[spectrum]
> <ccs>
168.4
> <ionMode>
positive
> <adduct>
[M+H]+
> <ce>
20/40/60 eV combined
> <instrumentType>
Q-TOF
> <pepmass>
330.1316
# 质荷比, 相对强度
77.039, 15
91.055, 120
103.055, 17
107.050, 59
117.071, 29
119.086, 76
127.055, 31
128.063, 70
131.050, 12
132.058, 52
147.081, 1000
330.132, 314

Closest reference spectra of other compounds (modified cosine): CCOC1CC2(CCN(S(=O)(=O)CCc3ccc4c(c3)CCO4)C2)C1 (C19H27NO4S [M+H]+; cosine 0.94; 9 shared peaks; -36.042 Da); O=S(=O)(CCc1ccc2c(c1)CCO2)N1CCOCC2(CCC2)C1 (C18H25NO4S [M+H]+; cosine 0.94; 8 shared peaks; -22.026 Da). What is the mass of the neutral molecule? 329.1239. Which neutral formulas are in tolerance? C16H18F3NO3 (+1.4 ppm), C11H19ClF3N5O (+4.0 ppm), C14H15F4N5 (-6.2 ppm), C16H24ClNO2S (+8.2 ppm); 50 CHNOPSFCl formulas within 10 ppm. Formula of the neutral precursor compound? C16H18F3NO3. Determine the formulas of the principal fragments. 132.058 C6H9FO2+; 127.055 C10H7+. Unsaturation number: 7. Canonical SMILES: O=C(O)C1CN(CCc2ccc3c(c2)CCO3)CC1C(F)(F)F.
